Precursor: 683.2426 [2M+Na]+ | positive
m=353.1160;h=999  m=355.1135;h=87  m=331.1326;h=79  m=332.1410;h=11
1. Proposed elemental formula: C15H18N6OS
2. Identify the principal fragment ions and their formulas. 353.1160 C15H18N6NaOS+
3. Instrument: Bruker timsTOF Pro 2
4. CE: 40 eV
5. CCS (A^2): 251.0
